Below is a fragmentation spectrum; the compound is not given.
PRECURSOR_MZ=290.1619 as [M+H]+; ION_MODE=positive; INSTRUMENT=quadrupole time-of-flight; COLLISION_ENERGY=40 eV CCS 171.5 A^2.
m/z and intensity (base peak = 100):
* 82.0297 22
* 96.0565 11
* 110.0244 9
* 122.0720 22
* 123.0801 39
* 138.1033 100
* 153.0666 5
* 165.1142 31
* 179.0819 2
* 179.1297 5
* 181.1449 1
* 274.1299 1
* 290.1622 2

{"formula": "C14H19N5O2", "smiles": "Cc1cc(C(=O)N2CCn3c(C(C)C)nnc3C2C)on1"}
